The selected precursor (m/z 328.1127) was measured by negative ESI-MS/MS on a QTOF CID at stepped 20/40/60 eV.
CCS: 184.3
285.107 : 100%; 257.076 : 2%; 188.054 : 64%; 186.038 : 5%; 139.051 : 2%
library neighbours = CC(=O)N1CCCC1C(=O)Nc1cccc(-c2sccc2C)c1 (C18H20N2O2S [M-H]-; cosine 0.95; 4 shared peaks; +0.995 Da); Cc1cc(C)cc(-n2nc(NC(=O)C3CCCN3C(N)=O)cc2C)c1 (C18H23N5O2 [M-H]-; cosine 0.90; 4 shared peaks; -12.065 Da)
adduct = [M-H]-
formula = C17H19N3O2S
smiles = Cc1ccsc1-c1cccc(NC(=O)C2CCCN2C(N)=O)c1
